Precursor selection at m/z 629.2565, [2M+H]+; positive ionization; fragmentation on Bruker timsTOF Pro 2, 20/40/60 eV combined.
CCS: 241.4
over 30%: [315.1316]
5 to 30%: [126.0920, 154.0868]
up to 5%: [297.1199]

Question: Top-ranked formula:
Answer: C15H17F3N2O2
Question: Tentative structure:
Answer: O=C(NCc1c(F)cc(F)cc1F)C12CNCC1CCOC2
